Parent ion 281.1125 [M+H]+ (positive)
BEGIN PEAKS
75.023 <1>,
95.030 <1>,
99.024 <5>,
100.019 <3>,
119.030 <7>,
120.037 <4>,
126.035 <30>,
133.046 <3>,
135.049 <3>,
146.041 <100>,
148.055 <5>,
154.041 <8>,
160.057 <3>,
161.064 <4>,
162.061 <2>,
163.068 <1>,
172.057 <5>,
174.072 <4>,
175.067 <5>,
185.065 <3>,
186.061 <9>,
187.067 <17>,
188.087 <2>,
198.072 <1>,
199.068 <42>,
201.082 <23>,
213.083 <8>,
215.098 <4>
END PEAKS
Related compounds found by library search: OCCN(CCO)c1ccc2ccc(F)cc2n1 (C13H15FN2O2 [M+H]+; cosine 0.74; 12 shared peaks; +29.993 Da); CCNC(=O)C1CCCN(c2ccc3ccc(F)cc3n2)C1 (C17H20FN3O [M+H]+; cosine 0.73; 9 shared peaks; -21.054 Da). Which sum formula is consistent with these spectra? C14H17FN2OS. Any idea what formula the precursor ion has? C14H18FN2OS+. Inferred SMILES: CSCC(C)(O)CNc1ccc2ccc(F)cc2n1. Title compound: 1-[(7-fluoroquinolin-2-yl)amino]-2-methyl-3-(methylsulfanyl)propan-2-ol. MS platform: Bruker timsTOF Pro 2. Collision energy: 60 eV. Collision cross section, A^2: 161.7.
